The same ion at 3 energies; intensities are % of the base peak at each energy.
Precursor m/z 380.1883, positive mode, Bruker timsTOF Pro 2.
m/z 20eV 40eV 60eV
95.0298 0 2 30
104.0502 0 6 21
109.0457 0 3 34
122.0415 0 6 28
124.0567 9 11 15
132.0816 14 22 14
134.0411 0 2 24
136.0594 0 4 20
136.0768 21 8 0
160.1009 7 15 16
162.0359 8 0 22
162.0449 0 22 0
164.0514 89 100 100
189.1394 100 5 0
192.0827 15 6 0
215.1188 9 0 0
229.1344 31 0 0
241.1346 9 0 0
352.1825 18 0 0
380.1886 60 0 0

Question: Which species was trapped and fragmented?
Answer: [M+H]+
Question: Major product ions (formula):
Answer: 109.0457 C7H6F+; 95.0298 C6H4F+
Question: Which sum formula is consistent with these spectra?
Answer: C21H22FN5O
Question: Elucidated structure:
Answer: c1ccccc1N1CCN(C(=O)c2cn(-c3ccc(F)cc3)nn2)C(CC)C1
